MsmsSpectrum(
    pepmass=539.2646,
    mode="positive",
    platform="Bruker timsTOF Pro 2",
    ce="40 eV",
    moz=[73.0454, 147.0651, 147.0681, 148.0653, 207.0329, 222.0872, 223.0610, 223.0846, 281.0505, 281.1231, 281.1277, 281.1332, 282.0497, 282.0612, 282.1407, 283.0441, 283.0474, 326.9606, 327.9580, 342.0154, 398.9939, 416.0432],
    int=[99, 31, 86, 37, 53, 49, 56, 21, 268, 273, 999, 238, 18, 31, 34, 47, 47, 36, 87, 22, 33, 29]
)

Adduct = [2M+Na]+
Formula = C15H18N2O2
Groups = amide; tertiary amine; benzene ring; pyrrolidine; furan
Smiles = CC1CN(Cc2cc3ccccc3o2)CC1C(N)=O
Name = (3S,4S)-1-[(1-benzofuran-2-yl)methyl]-4-methylpyrrolidine-3-carboxamide
